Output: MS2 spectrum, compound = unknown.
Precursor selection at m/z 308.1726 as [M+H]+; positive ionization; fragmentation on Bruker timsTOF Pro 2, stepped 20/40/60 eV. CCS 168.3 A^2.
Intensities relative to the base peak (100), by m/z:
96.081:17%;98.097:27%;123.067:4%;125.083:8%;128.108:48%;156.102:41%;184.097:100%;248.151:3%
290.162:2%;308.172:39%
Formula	C14H21N5O3
Smiles	COC1CCCCN(CC(=O)N2CCn3cnnc3C2)C1=O
